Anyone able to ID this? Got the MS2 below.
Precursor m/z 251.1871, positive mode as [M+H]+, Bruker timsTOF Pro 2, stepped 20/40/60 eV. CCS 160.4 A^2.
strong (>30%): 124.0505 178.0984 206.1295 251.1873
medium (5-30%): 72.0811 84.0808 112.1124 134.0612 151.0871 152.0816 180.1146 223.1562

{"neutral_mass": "250.1794", "precursor_ion": "C13H23N4O+", "fragments": "223.1562 C11H19N4O+, 206.1295 C11H16N3O+, 178.0984 C9H12N3O+, 124.0505 C5H6N3O+, 84.0808 C5H10N+", "neutral_losses": "C2H4 (ethylene) to 223.1562, C2H7N (dimethylamine or ethylamine) to 206.1295", "formula": "C13H22N4O", "rdbe": "5", "groups": "tertiary amine; pyrrolidine; pyrimidine", "smiles": "CCOc1cc(N2CCC(N(C)C)C2C)ncn1"}
